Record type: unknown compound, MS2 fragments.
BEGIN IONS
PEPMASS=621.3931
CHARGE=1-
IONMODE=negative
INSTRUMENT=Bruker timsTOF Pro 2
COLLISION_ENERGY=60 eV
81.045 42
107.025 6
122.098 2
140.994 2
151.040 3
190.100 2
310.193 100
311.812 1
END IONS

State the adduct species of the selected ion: [2M-H]-. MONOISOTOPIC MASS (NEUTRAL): 311.1998. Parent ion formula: C38H49N6O2-. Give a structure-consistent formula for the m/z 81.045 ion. C4H5N2-. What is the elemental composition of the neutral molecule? C19H25N3O. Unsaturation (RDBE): 9. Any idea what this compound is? N-(2-cyclohexyl-1-phenylethyl)-2-(1H-pyrazol-5-yl)acetamide. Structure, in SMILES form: O=C(Cc1ccn[nH]1)NC(CC1CCCCC1)c1ccccc1.
